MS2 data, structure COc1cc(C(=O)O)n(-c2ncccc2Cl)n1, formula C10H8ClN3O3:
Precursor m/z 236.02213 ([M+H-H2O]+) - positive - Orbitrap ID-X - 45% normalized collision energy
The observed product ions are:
113.00234 | 14; 128.01323 | 11; 130.00511 | 81; 137.99760 | 100; 156.00772 | 9; 165.00851 | 21; 193.00343 | 99 (C8H4ClN3O+); 211.01379 | 12 (C8H6ClN3O2+); 220.99821 | 9 (C9H4ClN3O2+); 236.02193 | 17 (C10H7ClN3O2+)
